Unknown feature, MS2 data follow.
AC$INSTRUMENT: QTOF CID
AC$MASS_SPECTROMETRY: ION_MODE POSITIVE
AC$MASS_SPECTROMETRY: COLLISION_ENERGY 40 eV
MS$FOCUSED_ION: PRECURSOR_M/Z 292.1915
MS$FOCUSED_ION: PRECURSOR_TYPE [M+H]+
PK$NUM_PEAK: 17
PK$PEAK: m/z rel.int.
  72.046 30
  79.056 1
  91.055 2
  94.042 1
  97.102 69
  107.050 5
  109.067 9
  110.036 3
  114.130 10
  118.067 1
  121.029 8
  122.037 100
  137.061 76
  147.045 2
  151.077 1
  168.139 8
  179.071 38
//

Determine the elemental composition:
C17H25NO3
Top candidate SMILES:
COc1ccccc1OCCC(=O)NC1CCCCC1C
